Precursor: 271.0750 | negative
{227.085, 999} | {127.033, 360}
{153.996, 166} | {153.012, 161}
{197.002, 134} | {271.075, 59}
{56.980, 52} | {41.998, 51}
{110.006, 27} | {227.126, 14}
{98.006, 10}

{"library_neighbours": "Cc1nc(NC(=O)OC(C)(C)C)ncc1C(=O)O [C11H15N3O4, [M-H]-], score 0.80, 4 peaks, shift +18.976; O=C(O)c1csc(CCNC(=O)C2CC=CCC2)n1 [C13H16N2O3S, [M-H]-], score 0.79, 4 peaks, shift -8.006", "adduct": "[M-H]-", "neutral_mass": "272.0831", "formula": "C11H16N2O4S", "fragments": "227.085 C10H15N2O2S-; 197.002 C7H5N2O3S-; 153.996 C6H4NO2S-; 153.012 C6H5N2OS-; 127.033 C5H7N2S-; 41.998 CNO-", "diagnostic_ions": "41.998 = cyanate", "smiles": "CC(C)(C)OC(=O)NCCc1nc(C(=O)O)cs1", "instrument": "Orbitrap ID-X", "collision_energy": "NCE 20"}
